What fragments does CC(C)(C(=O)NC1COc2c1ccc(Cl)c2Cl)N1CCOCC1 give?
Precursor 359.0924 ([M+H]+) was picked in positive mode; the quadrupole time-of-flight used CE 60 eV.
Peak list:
128.107; 100.0 C7H14NO+ / 158.977; 85.6 C7H5Cl2+ / 84.081; 19.5 C5H10N+ / 123.000; 11.0 C7H4Cl+ / 152.003; 3.9 / 88.076; 3.3 C4H10NO+ /
186.972; 2.8 C8H5Cl2O+ / 89.039; 2.1
